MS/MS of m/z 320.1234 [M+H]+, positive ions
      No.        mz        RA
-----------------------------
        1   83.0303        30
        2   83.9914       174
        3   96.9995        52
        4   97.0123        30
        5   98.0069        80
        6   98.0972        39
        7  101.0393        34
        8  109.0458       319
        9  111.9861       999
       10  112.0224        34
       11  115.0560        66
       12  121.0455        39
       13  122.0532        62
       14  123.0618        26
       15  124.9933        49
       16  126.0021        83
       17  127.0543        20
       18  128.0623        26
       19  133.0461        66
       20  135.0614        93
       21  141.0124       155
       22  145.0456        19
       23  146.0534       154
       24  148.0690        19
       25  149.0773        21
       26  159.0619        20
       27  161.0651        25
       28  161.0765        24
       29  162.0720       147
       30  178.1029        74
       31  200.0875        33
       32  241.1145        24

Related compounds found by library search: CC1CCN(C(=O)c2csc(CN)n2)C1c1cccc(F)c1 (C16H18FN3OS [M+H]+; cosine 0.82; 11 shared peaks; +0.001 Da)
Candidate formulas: C10H18ClN7O3 (+0.5 ppm), C13H19F2N3O2S (-1.5 ppm), C16H18FN3OS (+2.1 ppm), C15H23ClFNOS (-3.7 ppm), C12H24ClF2NO2S (-7.2 ppm); 48 CHNOPSFCl formulas within 10 ppm
Which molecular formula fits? C16H18FN3OS
Q: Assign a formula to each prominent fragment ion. 162.0720 C10H9FN+, 146.0534 C10H7F+, 141.0124 C5H5N2OS+, 111.9861 C4H2NOS+, 109.0458 C7H6F+
Top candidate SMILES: CC1CC(c2ccc(F)cc2)CN1C(=O)c1csc(CN)n1
Which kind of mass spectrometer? Bruker timsTOF Pro 2
CE: 60 eV
CCS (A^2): 176.6
